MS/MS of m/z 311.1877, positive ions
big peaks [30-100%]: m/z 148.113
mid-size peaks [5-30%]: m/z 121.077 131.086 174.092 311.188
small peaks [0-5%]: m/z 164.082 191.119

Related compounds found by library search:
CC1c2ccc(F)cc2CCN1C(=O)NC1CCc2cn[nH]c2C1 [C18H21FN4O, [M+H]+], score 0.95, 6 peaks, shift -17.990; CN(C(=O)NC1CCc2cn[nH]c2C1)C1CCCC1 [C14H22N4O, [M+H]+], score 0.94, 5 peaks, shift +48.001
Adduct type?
[M+H]+
Neutral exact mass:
310.1794
Proposed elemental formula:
C18H22N4O
Which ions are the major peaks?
148.113 C10H14N+, 131.086 C10H11+, 121.077 C7H9N2+
SMILES:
CC1c2ccccc2CCN1C(=O)NC1CCc2cn[nH]c2C1
Instrument:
Bruker timsTOF Pro 2
Which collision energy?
20 eV
CCS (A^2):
178.0
